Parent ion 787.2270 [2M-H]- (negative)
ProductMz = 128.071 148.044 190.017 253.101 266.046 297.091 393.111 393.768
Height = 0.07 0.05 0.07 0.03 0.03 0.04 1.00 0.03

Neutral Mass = 394.1174
Formula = C16H21F3N2O4S
Precursor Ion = C32H41F6N4O8S2-
Fragments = 253.101 C12H17N2O2S-, 148.044 C5H10NO2S-, 128.071 C6H10NO2-
Smiles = O=C(O)C1CCN(S(=O)(=O)N(CCC(F)(F)F)Cc2ccccc2)CC1
Instrument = Bruker timsTOF Pro 2
Collision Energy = stepped 20/40/60 eV
Ccs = 272.1
